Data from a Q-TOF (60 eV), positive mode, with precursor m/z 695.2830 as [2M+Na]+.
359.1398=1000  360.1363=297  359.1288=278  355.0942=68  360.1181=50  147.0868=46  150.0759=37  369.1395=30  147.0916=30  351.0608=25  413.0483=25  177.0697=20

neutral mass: 336.1474
formula: C20H20N2O3
rdbe: 12
groups: amide; benzene ring; piperidine
smiles: C(N)(=O)C1CCN(C(=O)C2c3ccccc3Oc3ccccc32)CC1
